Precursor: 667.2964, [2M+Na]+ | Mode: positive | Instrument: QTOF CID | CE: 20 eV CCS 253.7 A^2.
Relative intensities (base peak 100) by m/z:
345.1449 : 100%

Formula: C17H18N6O. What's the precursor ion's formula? C34H36N12NaO2+.
